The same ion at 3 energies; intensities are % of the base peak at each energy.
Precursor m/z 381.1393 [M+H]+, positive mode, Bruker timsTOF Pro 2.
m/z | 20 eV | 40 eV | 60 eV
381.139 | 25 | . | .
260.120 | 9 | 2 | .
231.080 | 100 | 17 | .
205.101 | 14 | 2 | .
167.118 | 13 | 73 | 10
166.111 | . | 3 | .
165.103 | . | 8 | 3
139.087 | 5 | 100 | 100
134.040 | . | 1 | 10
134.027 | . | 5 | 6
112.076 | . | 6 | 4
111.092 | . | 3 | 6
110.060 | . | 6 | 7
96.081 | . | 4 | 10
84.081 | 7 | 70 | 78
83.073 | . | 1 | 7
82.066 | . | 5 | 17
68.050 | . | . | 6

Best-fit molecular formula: C17H21FN4O3S
Proposed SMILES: N#Cc1ccc(CNC(=O)N2CCCC(N3CCCS3(=O)=O)C2)cc1F
